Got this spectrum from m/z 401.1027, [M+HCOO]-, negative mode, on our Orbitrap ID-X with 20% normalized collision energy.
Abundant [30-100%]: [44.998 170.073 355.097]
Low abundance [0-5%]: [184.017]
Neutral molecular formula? C18H17ClN4O2
Which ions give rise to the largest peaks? 355.097 C18H16ClN4O2-; 184.017 C8H7ClNO2-; 170.073 C10H8N3-
Neutral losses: CH2O2 (formic acid from the adduct) to 355.097
Resolved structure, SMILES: COc1cc(Cl)cc(C(=O)NCCc2cnn(-c3ccccc3)n2)c1
